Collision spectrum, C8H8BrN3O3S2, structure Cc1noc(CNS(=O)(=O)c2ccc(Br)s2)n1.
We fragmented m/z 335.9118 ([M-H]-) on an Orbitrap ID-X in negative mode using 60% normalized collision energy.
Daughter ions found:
41.9980:100 61.9878:30 80.9798:10[C4HS-] 78.9182:5[Br-] 160.9057:3
